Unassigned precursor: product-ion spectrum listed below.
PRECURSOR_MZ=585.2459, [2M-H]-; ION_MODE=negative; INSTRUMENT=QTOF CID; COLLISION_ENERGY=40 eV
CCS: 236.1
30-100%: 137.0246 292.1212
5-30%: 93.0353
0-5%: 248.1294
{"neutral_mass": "293.1263", "precursor_ion": "C30H37N2O10-", "fragments": "292.1212 C15H18NO5-, 248.1294 C14H18NO3-, 137.0246 C7H5O3-, 93.0353 C6H5O-", "formula": "C15H19NO5", "rdbe": "7", "groups": "carboxylic acid; amide; benzene ring", "name": "4-{2-[(oxan-4-yl)formamido]ethoxy}benzoic acid", "smiles": "O=C(O)c1ccc(OCCNC(=O)C2CCOCC2)cc1"}
